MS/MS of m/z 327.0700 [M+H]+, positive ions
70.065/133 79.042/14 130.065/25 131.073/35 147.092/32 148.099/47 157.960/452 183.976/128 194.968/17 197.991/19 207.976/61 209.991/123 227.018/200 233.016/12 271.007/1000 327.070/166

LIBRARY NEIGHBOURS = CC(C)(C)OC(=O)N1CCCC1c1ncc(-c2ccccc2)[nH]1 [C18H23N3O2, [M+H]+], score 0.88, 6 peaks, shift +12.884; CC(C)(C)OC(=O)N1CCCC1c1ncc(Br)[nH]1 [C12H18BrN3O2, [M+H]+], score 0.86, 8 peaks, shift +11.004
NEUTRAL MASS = 326.0630
FORMULA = C14H19BrN2O2
PRECURSOR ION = C14H20BrN2O2+
NEUTRAL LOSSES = C4H8 (butene) to 271.007, C5H8O2 (a Boc group, as isobutene + CO2) to 227.018
DIAGNOSTIC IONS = 70.065 = pyrrolinium (proline/pyrrolidine immonium)
SMILES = CC(C)(C)OC(=O)N1CCCC1c1cncc(Br)c1
INSTRUMENT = Orbitrap ID-X
COLLISION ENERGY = merged NCE 20/30/60
